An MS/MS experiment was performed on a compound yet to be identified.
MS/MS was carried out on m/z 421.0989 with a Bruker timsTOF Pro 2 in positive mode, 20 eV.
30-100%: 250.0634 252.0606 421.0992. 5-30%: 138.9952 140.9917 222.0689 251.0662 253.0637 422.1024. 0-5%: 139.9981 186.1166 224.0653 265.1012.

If [M+H]+ is correct, the neutral compound is 421.0989 - 1.0073 = 420.0916 Da.
Entry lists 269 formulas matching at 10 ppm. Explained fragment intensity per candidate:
C12H21N8O3PS2 +0.1 ppm, 95%
C19H13FN8OS -0.2 ppm, 95%
C15H18F2N4O6S +0.3 ppm, 95%
C23H14F2N2O4 -1.3 ppm, 95%
C20H21ClN2O4S +1.4 ppm, 95%
Tie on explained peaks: C20H21ClN2O4S vs C23H14F2N2O4. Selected C20H21ClN2O4S at +1.4 ppm, RDBE 11.
So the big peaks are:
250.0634 C13H13ClNO2+, loss of C7H9NO2S
222.0689 C12H13ClNO+, loss of C8H9NO3S
138.9952 C7H4ClO+, loss of C13H18N2O3S
Each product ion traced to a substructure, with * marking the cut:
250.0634 *C(=O)C1CCCN(C(=O)c2ccc(Cl)cc2)C1
222.0689 *C1CCCN(C(=O)c2ccc(Cl)cc2)C1
138.9952 *C(=O)c1ccc(Cl)cc1
The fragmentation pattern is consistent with CS(=O)(=O)c1ccc(NC(=O)C2CCCN(C(=O)c3ccc(Cl)cc3)C2)cc1, formula C20H21ClN2O4S.
